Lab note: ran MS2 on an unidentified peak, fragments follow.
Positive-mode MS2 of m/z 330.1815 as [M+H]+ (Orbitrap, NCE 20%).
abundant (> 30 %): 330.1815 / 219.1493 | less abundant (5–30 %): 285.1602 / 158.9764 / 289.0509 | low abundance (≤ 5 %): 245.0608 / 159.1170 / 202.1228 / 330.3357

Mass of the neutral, [M+H]+ basis: 330.1815 - 1.0073 = 329.1742 Da
Formula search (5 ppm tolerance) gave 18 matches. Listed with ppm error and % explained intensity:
C9H25FN7O3P +0.5 ppm, 72%
C18H23N3O3 +0.9 ppm, 72%
C15H24FN3O4 -2.6 ppm, 70%
C13H24ClN7O +3.5 ppm, 70%
C12H24N7O2P +4.0 ppm, 72%
Coverage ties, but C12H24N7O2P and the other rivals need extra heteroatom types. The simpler C18H23N3O3 is right (+0.9 ppm; RDBE 9).
Product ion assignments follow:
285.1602 C17H21N2O2+, loss of formamide (or NH3 + CO) (CH3NO)
219.1493 C13H19N2O+, loss of C5H5NO2
Top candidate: Lenalidomide-C5-NH2, C18H23N3O3, SMILES O=C1CCC(N2Cc3c(CCCCCN)cccc3C2=O)C(=O)N1
